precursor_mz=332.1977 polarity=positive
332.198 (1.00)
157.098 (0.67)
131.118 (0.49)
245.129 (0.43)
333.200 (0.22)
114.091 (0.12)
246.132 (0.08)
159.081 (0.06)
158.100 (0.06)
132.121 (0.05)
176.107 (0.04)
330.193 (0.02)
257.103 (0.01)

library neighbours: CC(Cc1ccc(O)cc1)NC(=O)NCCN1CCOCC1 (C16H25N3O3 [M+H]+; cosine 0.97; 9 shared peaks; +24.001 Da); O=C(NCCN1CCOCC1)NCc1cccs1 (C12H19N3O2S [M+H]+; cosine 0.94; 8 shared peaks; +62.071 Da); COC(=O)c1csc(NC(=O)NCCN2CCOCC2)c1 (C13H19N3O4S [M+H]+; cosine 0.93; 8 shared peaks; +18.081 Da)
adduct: [M+H]+
candidate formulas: C11H25N9OS (+0.4 ppm), C10H27ClFN7O2 (+1.6 ppm), C9H27FN7O3P (+2.2 ppm), C18H25N3O3 (+2.5 ppm), C12H26N7O2P (+5.6 ppm); 24 CHNOPSFCl formulas within 10 ppm
formula: C18H25N3O3
fragments: 245.129 C14H17N2O2+; 157.098 C7H13N2O2+; 131.118 C6H15N2O+
smiles: C#CCOc1ccc(CCNC(=O)NCCN2CCOCC2)cc1
instrument: Bruker timsTOF Pro 2
collision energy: 20 eV
ccs: 173.9
